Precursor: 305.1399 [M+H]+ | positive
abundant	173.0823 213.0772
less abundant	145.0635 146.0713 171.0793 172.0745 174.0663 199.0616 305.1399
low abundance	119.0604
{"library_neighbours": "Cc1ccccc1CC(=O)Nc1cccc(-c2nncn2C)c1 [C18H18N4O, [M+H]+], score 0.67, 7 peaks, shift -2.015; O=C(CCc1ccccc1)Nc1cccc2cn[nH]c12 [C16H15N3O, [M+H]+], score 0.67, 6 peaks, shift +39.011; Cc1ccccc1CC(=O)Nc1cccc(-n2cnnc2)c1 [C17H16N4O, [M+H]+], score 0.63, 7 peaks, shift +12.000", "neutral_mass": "304.1324", "candidate_formulas": "C18H16N4O (+0.7 ppm), C18H24S2 (+2.2 ppm), C10H20N6O3S (+2.8 ppm), C7H19ClF2N8O (-4.0 ppm), C13H16F4N4 (+5.0 ppm); 18 CHNOPSFCl formulas within 5 ppm", "formula": "C18H16N4O", "precursor_ion": "C18H17N4O+", "fragments": "213.0772 C11H9N4O+, 199.0616 C10H7N4O+, 173.0823 C9H9N4+, 172.0745 C9H8N4+", "smiles": "O=C(CCc1ccccc1)Nc1cnc(-c2cccnc2)nc1", "name": "3-PHENYL-N-[2-(PYRIDIN-3-YL)PYRIMIDIN-5-YL]PROPANAMIDE", "instrument": "Orbitrap ID-X", "collision_energy": "NCE 60"}
